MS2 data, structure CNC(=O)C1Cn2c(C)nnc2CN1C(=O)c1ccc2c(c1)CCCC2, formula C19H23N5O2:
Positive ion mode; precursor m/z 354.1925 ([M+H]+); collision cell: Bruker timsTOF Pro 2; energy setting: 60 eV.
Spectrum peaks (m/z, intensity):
172.112(6) | 159.081(65) | 145.101(6) | 131.086(53) | 129.070(25) | 116.063(33) | 115.055(13) | 91.055(100)
Ion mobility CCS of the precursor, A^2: 191.8
